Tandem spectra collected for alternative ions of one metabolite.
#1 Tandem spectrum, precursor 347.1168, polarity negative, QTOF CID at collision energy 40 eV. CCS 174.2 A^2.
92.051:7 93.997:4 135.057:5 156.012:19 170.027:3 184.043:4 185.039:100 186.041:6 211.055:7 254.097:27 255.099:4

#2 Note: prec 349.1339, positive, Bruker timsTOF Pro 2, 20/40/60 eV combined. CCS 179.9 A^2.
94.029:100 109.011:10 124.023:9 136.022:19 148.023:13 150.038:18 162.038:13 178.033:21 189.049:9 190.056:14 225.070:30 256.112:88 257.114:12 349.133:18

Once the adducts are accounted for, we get 348.1241 from 347.1168 as [M-H]-, 348.1266 from 349.1339 as [M+H]+.
Best-fit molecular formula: C16H20N4O3S. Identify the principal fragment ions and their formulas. from the [M+H]+ precursor, 256.112 C11H18N3O2S+; 225.070 C10H13N2O2S+; 178.033 C9H8NOS+; 136.022 C7H6NS+; 94.029 C5H4NO+. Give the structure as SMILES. CNS(=O)(=O)c1ccccc1N1CCN(C(=O)c2ccc[nH]2)CC1.
